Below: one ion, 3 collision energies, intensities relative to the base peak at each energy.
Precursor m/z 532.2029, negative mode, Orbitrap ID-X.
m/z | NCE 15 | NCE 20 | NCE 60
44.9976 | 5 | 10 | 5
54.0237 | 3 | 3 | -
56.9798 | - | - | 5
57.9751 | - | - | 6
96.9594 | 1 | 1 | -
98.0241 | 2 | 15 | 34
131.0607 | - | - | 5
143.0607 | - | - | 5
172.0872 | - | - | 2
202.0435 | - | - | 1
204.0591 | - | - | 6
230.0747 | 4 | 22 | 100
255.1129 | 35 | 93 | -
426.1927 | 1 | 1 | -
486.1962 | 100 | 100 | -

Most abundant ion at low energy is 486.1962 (C27H28N5O2S-); at high energy it is 230.0747 (C12H12N3S-).
adduct	[M+HCOO]-
formula	C27H29N5O2S
smiles	Cc1ccc2[nH]cc(CCNC(=O)CCC(=O)N3CCSc4c3c(C)nn4-c3ccccc3)c2c1
